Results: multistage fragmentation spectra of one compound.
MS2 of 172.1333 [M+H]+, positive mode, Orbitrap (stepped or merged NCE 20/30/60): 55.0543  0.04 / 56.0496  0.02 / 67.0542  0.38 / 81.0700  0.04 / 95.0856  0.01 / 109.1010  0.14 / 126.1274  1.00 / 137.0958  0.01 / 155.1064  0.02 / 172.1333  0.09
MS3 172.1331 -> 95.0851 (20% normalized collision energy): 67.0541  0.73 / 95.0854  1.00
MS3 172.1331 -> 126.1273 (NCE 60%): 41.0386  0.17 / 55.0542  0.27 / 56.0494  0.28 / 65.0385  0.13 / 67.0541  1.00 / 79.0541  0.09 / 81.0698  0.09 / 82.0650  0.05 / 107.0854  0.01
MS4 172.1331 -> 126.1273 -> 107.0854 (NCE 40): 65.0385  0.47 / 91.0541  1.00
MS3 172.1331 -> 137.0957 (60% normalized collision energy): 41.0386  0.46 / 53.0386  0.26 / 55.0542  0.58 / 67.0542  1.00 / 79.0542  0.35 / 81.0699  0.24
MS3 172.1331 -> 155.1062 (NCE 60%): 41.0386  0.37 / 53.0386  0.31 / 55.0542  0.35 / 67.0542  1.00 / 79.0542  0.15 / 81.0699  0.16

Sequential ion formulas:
C9H18NO2+ -(C2H7NO2)-> C7H11+
C9H18NO2+ -(CH2O2)-> C8H16N+ -(H5N)-> C8H11+
C9H18NO2+ -(H5NO)-> C9H13O+
C9H18NO2+ -(H3N)-> C9H15O2+
Top-ranked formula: C9H17NO2. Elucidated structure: C1(N)(C(=O)O)CCC(CC)CC1.
